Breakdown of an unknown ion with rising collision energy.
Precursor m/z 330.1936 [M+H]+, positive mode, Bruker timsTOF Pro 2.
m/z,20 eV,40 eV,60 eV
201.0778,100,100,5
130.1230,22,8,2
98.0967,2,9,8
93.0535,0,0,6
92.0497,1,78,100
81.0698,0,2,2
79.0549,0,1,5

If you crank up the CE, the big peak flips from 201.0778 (C10H9N4O+) to 92.0497 (C6H6N+).
Composition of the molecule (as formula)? C17H23N5O2. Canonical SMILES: COCC1CCN(C(=O)Nc2ccnn2Cc2ccccn2)CC1.
